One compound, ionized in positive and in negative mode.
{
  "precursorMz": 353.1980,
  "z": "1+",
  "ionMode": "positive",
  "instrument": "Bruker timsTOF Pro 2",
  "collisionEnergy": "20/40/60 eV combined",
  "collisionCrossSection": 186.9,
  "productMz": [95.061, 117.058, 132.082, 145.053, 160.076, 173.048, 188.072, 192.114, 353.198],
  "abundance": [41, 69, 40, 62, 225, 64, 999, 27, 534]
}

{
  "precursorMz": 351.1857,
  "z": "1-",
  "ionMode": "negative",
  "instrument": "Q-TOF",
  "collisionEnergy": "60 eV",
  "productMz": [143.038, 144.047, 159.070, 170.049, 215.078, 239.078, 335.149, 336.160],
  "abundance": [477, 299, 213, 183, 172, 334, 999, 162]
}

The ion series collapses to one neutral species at 352.1907 from 353.1980 as [M+H]+; 352.1930 from 351.1857 as [M-H]-.
Q: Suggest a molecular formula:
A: C20H24N4O2
Q: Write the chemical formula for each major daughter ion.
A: from the [M+H]+ precursor, 188.072 C11H10NO2+; 160.076 C10H10NO+; 132.082 C9H10N+; 117.058 C8H7N+; 95.061 C5H7N2+
Q: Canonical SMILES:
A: Cn1cc(CC2CCN(C(=O)c3ccc4c(c3)C(C)(C)C(=O)N4)C2)cn1
